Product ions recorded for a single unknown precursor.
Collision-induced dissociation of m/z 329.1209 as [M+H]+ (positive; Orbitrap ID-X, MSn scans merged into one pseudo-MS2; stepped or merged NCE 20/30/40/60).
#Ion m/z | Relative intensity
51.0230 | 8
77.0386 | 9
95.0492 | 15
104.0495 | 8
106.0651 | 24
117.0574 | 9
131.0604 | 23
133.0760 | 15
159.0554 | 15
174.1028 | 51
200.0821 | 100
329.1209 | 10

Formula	C17H14F2N4O
Smiles	Cc1cc(NC(=O)Nc2ccc(F)c(F)c2)n(-c2ccccc2)n1
